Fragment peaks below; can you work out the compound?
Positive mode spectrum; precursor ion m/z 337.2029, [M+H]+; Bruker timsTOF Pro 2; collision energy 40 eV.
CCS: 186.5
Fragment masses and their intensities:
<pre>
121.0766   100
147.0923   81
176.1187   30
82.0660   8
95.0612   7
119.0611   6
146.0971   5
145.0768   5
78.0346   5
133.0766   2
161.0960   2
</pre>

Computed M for [M+H]+: 337.2029 - 1.0073 = 336.1956
Candidates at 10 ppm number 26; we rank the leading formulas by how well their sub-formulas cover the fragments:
C17H25FN4O2 -1.6 ppm, 100%
C20H24N4O +1.8 ppm, 100%
C13H21FN10 +6.4 ppm, 100%
C17H28N4OS -8.2 ppm, 100%
C18H29N2O2P -3.1 ppm, 87%
Explained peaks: C20H24N4O ties C13H21FN10. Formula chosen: C20H24N4O (+1.8 ppm, RDBE 11).
Explaining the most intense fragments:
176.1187 C10H14N3+, loss of C10H11NO
147.0923 C9H11N2+, loss of C11H14N2O
146.0971 C10H12N+, loss of C10H13N3O
121.0766 C7H9N2+, loss of C13H16N2O
119.0611 C7H7N2+, loss of C13H18N2O
95.0612 C5H7N2+, loss of C15H18N2O
82.0660 C5H8N+, loss of C15H17N3O
Rough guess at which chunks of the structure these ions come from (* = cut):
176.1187 *CN1CCN(c2ccccn2)CC1
147.0923 *CCN(CC*)c1ccccn1
Answer: C20H24N4O, O=C(CN1CCN(c2ccccn2)CC1)N1CCCc2ccccc21
